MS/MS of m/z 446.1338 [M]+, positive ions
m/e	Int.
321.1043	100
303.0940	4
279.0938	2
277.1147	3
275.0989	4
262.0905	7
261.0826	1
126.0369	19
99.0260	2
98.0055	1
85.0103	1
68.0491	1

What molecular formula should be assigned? C26H25NO2PS+. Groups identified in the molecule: ester; benzene ring; thiazole. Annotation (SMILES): Cc1ncsc1CCOC(=O)C[P+](c1ccccc1)(c1ccccc1)c1ccccc1. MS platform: Orbitrap ID-X. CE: NCE 45%.
